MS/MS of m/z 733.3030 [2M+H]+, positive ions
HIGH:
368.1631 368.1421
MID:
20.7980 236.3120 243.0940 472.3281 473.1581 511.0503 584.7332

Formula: C20H19FN4O2
Instrument: Bruker timsTOF Pro 2
Collision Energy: 40 eV
Ccs: 249.4
